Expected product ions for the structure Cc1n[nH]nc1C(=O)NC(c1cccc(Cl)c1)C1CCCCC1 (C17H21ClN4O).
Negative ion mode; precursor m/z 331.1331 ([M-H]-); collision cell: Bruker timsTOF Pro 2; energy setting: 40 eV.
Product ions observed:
- STRONG: 109.029,212.070 [C11H8N4O-],248.047 [C11H9ClN4O-]
- MEDIUM: 65.999,82.042 [C3H4N3-],108.082 [C7H10N-],331.132 [C17H20ClN4O-]
- WEAK: 178.096 [C9H12N3O-]
CCS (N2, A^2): 190.8
